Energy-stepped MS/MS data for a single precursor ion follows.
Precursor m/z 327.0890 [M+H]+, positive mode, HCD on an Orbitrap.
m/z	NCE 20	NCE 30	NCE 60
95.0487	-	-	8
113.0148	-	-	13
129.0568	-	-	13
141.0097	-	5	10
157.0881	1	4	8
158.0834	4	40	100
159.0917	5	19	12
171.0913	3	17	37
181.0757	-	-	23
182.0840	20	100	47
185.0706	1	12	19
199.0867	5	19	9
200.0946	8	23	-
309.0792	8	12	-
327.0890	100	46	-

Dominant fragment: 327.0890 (C18H16ClN2O2+) at low energy, 158.0834 (C10H10N2+) at high energy.
Formula: C18H15ClN2O2
Smiles: C(Oc1ccccc1Cl)C(=O)Nc1cccc2ccc(C)nc12
